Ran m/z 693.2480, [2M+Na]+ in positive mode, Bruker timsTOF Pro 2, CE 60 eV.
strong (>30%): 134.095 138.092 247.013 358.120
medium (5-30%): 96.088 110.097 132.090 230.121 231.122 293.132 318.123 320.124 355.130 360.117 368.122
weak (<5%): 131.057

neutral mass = 335.1288
formula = C18H22ClNO3
precursor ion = C36H44Cl2N2NaO6+
fragments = 318.123 C16H22ClNNaO2+, 138.092 C8H12NO+, 134.095 C9H12N+, 110.097 C7H12N+
smiles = CC(CC(=O)N1CCC2CCCC21)(C(=O)O)c1ccc(Cl)cc1
name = 2-(4-chlorophenyl)-2-methyl-4-{octahydrocyclopenta[b]pyrrol-1-yl}-4-oxobutanoic acid
